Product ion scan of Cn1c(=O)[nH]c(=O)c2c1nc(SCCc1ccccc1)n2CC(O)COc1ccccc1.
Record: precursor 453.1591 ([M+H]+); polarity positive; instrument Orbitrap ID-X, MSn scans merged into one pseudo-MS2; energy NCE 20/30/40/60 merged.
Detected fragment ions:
INTENSE [over 30%]: 105.070 [C8H9+], 453.158 [C23H25N4O4S+] | MODERATE [5 to 30%]: 51.023, 77.038 [C6H5+], 79.054 [C6H7+], 95.049 [C6H7O+], 103.054 [C8H7+], 133.065 [C9H9O+], 255.055 [C9H11N4O3S+], 303.091 [C14H15N4O2S+], 359.117 [C17H19N4O3S+] | FAINT [up to 5%]: 117.070 [C9H9+], 199.028 [C6H7N4O2S+], 315.091 [C15H15N4O2S+], 341.106 [C17H17N4O2S+], 435.148 [C23H23N4O3S+]
